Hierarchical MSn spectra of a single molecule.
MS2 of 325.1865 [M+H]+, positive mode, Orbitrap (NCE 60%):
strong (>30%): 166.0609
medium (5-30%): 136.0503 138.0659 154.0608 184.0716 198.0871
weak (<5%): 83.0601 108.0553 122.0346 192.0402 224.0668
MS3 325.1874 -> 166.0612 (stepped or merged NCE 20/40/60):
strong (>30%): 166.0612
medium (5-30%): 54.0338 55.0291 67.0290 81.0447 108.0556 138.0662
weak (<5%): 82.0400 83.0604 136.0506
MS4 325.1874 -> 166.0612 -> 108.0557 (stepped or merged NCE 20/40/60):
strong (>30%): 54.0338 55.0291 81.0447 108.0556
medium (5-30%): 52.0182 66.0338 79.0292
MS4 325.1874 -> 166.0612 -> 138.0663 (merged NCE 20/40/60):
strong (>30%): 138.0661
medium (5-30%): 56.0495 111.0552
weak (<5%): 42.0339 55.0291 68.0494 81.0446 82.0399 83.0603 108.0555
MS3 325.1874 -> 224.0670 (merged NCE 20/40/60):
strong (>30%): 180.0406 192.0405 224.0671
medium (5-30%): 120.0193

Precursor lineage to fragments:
C15H25N4O4+ -(C8H17NO2)-> C7H8N3O2+ -(C2H2O2)-> C5H6N3+
C15H25N4O4+ -(C8H17NO2)-> C7H8N3O2+ -(CO)-> C6H8N3O+
C15H25N4O4+ -(C6H15N)-> C9H10N3O4+
Question: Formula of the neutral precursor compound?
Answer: C15H24N4O4
Question: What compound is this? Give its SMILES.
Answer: COC(=O)c1c(NC(=O)NCCCC(C)C)nc2n1CCOC2
